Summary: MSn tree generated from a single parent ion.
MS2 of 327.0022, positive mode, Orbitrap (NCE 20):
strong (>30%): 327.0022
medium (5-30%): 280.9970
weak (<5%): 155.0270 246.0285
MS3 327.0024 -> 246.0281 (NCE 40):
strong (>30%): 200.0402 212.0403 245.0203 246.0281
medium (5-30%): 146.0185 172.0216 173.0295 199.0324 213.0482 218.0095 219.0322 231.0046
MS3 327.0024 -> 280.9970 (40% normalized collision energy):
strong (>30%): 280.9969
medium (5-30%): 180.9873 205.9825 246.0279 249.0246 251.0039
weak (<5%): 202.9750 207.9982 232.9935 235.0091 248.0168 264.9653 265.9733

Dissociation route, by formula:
C13H12ClN2O2S2+ -(CH2ClO2)-> C12H10N2S2+
C13H12ClN2O2S2+ -(CH2O2)-> C12H10ClN2S2+
Q: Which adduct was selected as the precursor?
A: [M+H]+
Q: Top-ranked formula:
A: C13H11ClN2O2S2
Q: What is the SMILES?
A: CSc1ncc(CC(=O)O)c(Sc2ccc(Cl)cc2)n1
